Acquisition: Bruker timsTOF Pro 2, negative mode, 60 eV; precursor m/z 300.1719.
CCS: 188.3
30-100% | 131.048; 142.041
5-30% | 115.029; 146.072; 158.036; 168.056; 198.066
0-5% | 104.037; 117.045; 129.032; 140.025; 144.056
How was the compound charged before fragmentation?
[M-H]-
Precursor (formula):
C17H22N3O2-
Assigned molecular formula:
C17H23N3O2
Which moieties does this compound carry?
amide, aniline nitrogen, nitrile, benzene ring
Resolved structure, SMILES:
CCC(OC1CCCC1)C(=O)Nc1cc(C#N)ccc1NC
